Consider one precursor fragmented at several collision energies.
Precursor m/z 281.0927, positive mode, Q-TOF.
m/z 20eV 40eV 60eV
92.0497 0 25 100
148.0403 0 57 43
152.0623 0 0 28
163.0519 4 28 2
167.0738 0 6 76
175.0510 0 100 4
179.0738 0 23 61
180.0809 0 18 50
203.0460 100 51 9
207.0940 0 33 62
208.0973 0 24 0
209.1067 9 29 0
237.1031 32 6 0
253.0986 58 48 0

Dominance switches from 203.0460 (C10H7N2O3+) to 92.0497 (C6H6N+) across the collision energy range.
Question: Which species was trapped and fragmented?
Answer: [M+H-CH3OH]+
Question: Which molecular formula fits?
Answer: C17H16N2O4
Question: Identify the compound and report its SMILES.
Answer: COC(C(=O)Nc1ccc2c(c1)oc(=O)n2C)c1ccccc1
